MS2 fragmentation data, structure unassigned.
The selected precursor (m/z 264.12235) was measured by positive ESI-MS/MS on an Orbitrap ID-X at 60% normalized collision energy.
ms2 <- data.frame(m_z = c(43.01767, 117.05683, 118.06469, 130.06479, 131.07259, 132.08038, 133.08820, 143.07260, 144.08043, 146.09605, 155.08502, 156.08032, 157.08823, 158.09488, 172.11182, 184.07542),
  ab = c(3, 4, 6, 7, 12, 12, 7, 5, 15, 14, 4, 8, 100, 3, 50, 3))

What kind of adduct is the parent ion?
[M+H]+
Interpret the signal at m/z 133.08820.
C9H11N+
From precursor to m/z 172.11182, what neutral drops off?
C2H4O4
Elemental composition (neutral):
C14H17NO4
What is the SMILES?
CC(O)(CN1C(=O)C(C)(C)c2ccccc21)C(=O)O
